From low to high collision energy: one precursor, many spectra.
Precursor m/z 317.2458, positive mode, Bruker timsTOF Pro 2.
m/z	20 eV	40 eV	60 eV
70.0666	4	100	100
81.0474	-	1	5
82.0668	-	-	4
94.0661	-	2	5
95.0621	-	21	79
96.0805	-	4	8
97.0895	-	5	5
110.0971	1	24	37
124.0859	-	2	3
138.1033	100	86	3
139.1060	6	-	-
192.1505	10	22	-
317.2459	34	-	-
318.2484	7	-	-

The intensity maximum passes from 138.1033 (C7H12N3+) at low energy to 70.0666 (C4H8N+) at high energy.
Name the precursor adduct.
[M+H]+
Proposed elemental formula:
C17H28N6
Structure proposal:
N1(C)CCCC(CN(C)CCn2cccn2)C1c1ccnn1C
